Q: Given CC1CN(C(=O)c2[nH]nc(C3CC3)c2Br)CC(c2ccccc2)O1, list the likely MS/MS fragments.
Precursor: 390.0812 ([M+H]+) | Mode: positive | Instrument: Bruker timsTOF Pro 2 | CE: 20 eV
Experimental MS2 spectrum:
390.0817 100
372.0710 12
346.0917 2
315.0124 4
310.1557 4
289.0342 11
270.0242 61
212.9668 38
178.1231 9
160.1131 54
